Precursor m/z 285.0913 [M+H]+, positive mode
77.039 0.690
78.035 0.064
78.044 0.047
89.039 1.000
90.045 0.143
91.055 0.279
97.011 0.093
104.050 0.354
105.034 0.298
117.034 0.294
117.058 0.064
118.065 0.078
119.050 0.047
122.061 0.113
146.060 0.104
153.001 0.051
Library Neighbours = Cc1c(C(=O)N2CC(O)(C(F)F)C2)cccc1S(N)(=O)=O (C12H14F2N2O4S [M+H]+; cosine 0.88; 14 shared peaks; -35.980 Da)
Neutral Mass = 284.0831
Candidate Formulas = C15H15F3S (-2.2 ppm), C12H16N2O4S (+3.3 ppm), C10H18FO6P (+5.4 ppm); 40 CHNOPSFCl formulas within 10 ppm
Formula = C12H16N2O4S
Fragments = 117.034 C8H5O+; 105.034 C7H5O+; 104.050 C7H6N+; 89.039 C7H5+; 77.039 C6H5+
Groups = amide; alcohol; sulfonamide; benzene ring
Smiles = Cc1c(C(=O)N2CC(C)(O)C2)cccc1S(N)(=O)=O
Instrument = Bruker timsTOF Pro 2
Collision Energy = 60 eV
